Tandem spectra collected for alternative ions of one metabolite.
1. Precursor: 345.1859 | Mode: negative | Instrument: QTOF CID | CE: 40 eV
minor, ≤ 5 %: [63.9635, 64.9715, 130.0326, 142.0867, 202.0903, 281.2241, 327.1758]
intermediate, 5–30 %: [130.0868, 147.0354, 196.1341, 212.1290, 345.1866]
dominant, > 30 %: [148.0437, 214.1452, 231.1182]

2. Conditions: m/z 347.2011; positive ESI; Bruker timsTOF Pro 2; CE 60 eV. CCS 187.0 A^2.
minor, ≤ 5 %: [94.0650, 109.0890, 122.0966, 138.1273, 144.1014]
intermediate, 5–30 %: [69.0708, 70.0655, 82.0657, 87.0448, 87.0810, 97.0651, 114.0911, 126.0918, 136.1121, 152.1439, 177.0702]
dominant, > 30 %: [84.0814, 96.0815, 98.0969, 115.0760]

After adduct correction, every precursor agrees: 346.1932 from 345.1859 as [M-H]-, 346.1938 from 347.2011 as [M+H]+.
Which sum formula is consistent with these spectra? C16H30N2O4S
Assigned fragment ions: from the [M+H]+ precursor, 126.0918 C7H12NO+, 115.0760 C6H11O2+, 98.0969 C6H12N+, 96.0815 C6H10N+, 84.0814 C5H10N+
Assigned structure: CC(C)(CCN1CCCC(S(=O)(=O)NC2CCCC2)C1)C(=O)O
